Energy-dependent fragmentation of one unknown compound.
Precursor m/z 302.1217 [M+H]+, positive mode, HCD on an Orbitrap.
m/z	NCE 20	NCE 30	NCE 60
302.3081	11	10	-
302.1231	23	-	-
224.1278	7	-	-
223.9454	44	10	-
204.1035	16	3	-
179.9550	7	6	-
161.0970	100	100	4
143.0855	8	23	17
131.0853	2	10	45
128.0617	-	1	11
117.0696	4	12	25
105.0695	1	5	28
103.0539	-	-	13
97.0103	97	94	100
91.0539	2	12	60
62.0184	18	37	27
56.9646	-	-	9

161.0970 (C11H13O+) rules the low-energy spectrum, and 97.0103 (C5H5S+) rules the high-energy one.
{"fragments": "204.1035 C12H14NO2+; 161.0970 C11H13O+; 143.0855 C11H11+; 131.0853 C10H11+; 128.0617 C10H8+; 117.0696 C9H9+; 105.0695 C8H9+; 103.0539 C8H7+", "formula": "C17H19NO2S", "smiles": "c1cscc1CNC(=O)C1(c2ccccc2)CCOCC1"}
